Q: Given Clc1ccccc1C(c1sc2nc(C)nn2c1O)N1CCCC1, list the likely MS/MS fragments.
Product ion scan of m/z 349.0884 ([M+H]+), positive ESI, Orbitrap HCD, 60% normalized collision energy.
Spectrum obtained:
m/z 42.0338; 7 = C2H4N+ / 72.0806; 90 = C4H10N+ / 165.0212; 8 / 167.9794; 59 / 174.0245; 100 / 181.9825; 16 / 208.9934; 34 / 242.0379; 3 = C12H8N3OS+ / 250.0198; 36 = C11H9ClN3S+ / 278.0149; 3 = C12H9ClN3OS+.
